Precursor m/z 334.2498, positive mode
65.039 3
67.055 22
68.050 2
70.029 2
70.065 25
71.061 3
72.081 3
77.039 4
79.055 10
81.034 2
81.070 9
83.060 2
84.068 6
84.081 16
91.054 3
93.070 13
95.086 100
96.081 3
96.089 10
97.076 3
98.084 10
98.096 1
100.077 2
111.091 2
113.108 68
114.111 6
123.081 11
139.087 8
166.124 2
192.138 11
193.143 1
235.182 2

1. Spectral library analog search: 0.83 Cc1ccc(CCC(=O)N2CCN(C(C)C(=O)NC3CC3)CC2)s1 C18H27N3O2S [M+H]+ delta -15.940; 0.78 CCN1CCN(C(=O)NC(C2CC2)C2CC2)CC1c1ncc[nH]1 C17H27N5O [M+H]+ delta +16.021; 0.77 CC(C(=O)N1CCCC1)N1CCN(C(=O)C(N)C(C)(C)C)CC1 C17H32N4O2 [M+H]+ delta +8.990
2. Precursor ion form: [M+H]+
3. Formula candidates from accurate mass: C19H31N3O2 (+2.7 ppm), C14H32ClN7 (+5.3 ppm), C24H31N (-9.4 ppm); 10 CHNOPSFCl formulas within 10 ppm
4. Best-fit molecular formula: C19H31N3O2
5. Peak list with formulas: 113.108 C6H13N2+; 95.086 C7H11+; 70.065 C4H8N+
6. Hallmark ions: 70.065 = pyrrolinium (proline/pyrrolidine immonium)
7. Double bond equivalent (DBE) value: 6
8. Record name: 2-{4-[2-(cyclohex-1-en-1-yl)acetyl]piperazin-1-yl}-1-(pyrrolidin-1-yl)propan-1-one
9. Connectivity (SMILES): CC(C(=O)N1CCCC1)N1CCN(C(=O)CC2=CCCCC2)CC1
10. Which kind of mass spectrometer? Bruker timsTOF Pro 2
11. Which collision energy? 60 eV
12. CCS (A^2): 188.5
